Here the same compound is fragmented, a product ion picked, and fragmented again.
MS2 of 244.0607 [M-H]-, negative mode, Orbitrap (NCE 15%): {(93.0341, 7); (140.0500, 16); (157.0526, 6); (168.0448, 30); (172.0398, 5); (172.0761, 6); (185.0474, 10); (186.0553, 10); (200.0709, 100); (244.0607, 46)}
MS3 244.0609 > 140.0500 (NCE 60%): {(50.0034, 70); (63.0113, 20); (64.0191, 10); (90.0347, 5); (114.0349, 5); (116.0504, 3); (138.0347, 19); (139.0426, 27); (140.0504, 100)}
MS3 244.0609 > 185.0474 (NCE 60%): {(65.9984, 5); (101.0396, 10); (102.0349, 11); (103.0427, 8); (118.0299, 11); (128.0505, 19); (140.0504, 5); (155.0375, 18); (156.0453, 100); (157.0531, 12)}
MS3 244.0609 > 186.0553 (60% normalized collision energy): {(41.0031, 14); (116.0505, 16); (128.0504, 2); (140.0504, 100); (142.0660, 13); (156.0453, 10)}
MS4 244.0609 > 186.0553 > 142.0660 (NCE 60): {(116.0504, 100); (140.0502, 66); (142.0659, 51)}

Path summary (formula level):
C13H10NO4- -(C3H4O4)-> C10H6N-
C13H10NO4- -(C2H3O2)-> C11H7NO2-
C13H10NO4- -(C2H2O2)-> C11H8NO2- -(CO2)-> C10H8N-
Question: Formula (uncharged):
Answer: C13H11NO4
Question: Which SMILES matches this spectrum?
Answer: COc1ccccc1-n1cc(C(=O)O)ccc1=O
